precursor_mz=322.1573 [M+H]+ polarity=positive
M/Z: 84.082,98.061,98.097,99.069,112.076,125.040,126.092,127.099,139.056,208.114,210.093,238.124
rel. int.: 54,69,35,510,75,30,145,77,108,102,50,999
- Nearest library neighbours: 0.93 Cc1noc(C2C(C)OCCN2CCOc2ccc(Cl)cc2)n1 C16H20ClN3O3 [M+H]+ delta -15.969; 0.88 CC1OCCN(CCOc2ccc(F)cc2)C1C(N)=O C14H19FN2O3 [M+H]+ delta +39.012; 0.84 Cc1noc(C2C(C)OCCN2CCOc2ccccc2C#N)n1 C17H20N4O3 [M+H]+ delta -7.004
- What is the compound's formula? C16H20FN3O3
- Give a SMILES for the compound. n1c(C)noc1C1C(C)OCCN1CCOc1ccccc1F
- MS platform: Bruker timsTOF Pro 2
- Collision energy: 40 eV
- Collision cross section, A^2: 169.4
